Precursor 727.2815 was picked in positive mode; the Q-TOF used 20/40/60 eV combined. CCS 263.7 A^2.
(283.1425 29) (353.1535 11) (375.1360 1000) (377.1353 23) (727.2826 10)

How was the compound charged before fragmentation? [2M+Na]+. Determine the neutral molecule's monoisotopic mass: 352.1457. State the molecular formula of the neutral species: C17H24N2O4S. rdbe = 7. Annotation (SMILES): CCOc1ccc(C2CCCN2C(=O)CN2CCCS2(=O)=O)cc1.
